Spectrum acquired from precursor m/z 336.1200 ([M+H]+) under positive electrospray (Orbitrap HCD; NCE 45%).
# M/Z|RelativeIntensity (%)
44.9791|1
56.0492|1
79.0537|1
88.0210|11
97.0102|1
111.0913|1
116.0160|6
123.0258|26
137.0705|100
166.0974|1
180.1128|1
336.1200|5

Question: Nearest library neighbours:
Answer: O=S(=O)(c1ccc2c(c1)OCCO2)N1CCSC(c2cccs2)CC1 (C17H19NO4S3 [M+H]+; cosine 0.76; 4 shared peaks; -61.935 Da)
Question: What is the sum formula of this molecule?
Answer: C16H21N3OS2
Question: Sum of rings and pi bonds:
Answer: 8
Question: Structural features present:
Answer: amide, thioether, thiophene, pyrazole
Question: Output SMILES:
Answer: S1CCN(C(=O)c2c(C)nn(C)c2C)CCC1c1cccs1
